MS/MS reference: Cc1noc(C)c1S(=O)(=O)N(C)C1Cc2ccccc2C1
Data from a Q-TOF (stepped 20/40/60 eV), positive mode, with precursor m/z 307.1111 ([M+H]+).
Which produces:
strong (>30%): 117.071 [C9H9+] 307.111 [C15H19N2O3S+]
medium (5-30%): 91.055 [C7H7+] 115.055 [C9H7+] 146.097 [C10H12N+] 160.008 [C5H6NO3S+] 191.049
CCS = 168.3
